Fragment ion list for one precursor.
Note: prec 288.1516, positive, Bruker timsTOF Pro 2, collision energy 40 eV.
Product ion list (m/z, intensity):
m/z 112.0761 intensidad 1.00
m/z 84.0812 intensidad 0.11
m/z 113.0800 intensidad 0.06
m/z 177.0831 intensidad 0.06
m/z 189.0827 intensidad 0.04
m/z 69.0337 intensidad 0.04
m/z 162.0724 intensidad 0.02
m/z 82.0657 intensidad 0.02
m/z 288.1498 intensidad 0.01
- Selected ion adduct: [M+H]+
- Which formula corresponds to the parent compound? C16H18FN3O
- Please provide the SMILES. n1ccc(N(C)CCN2CCCC2=O)c2cccc(F)c12
